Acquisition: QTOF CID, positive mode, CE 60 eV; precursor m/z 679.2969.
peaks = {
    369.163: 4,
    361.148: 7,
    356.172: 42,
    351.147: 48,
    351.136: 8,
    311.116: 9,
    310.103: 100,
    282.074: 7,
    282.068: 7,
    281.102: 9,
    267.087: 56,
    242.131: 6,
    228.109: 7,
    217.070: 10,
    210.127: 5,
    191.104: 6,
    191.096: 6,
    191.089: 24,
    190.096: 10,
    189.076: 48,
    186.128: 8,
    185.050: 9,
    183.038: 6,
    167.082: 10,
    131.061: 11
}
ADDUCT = [2M+Na]+
FORMULA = C17H20N4O3
FRAGMENTS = 217.070 C8H10N4NaO2+
SMILES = c1(C(=O)NCc2nnc(C3CCOC3)[nH]2)ccccc1OCC=C
NAME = N-{[5-(oxolan-3-yl)-4H-1,2,4-triazol-3-yl]methyl}-2-(prop-2-en-1-yloxy)benzamide
